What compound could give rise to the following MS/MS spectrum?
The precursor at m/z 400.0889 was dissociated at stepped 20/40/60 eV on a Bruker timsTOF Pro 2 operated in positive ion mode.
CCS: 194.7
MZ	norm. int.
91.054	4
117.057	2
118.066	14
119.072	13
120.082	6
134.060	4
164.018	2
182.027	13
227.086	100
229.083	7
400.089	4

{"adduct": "[M+H]+", "neutral_mass": "399.0820", "fragments": "182.027 C8H8NO2S+, 134.060 C8H8NO+, 91.054 C7H7+", "formula": "C17H19ClFN3O3S", "smiles": "Cc1ccc(NCC(=O)Nc2ccc(Cl)cc2F)cc1S(=O)(=O)N(C)C"}
